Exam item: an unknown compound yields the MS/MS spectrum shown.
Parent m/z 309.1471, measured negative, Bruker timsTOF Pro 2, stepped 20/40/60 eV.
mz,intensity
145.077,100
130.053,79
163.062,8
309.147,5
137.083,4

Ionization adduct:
[M-H]-
Which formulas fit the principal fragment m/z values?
163.062 C7H7N4O-, 145.077 C9H9N2-, 137.083 C6H9N4-, 130.053 C8H6N2-
Which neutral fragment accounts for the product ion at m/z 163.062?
C9H10N2
Molecular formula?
C16H18N6O
Groups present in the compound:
urea; benzene ring; indole
Putative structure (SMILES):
Cn1ccc2ccc(NC(=O)NC3CCc4ncnn4C3)cc21
